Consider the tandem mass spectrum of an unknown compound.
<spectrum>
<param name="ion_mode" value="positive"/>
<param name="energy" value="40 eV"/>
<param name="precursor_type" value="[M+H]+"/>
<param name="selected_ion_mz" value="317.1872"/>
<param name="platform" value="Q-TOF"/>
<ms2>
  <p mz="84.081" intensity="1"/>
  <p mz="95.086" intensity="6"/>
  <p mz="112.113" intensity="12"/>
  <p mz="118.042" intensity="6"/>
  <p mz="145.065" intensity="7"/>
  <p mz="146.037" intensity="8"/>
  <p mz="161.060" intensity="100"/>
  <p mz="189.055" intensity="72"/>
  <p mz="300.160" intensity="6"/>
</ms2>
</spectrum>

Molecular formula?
C18H24N2O3
Report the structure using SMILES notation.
C(=O)(C1=Cc2cc(OC)ccc2OC1)N1CCCCC1C(C)N
